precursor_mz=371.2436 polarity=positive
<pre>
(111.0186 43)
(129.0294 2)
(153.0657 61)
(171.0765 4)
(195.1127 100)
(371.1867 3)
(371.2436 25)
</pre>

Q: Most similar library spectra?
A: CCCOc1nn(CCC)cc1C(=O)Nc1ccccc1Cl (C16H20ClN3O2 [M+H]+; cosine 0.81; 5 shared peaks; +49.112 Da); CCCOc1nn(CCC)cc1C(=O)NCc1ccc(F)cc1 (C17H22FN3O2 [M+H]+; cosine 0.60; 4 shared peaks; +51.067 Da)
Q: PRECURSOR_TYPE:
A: [M+H]+
Q: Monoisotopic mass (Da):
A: 370.2369
Q: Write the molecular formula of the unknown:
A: C21H30N4O2
Q: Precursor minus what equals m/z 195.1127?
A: C11H16N2
Q: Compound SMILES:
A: CCCOc1nn(CCC)cc1C(=O)N1CCN(Cc2ccccc2)CC1
Q: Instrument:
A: Orbitrap ID-X
Q: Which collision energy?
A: NCE 20/30/60 merged
